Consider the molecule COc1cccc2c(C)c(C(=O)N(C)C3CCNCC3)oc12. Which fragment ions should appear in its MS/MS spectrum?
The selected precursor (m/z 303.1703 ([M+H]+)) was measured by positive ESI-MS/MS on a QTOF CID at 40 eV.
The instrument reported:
S (over 30%): [84.0820 / 189.0552]
M (5 to 30%): [133.0655 / 148.0531 / 163.0763 / 220.0978]
W (up to 5%): [103.0555 / 174.0322]
